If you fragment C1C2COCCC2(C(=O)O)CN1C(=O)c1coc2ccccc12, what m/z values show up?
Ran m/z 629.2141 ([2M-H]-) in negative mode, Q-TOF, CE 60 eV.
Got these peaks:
m/e|relative abundance
314.103|0.76
270.113|0.96
240.100|0.02
160.040|0.12
117.035|1.00
CCS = 243.0
